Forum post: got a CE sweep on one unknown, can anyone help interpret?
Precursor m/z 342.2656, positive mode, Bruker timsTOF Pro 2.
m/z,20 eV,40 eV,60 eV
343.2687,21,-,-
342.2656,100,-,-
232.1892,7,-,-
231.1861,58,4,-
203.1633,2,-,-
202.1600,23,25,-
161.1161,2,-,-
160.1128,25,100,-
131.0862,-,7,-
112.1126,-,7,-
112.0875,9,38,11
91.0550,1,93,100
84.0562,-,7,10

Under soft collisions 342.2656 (C20H32N5+) leads; under hard collisions 91.0550 (C7H7+) leads.
Question: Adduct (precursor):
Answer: [M+H]+
Question: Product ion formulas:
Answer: 231.1861 C15H23N2+; 202.1600 C14H20N+; 160.1128 C11H14N+; 112.0875 C5H10N3+; 91.0550 C7H7+
Question: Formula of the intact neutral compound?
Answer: C20H31N5
Question: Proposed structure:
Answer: CCn1c(C)nnc1CNC1C(C)CN(Cc2ccccc2)CC1C
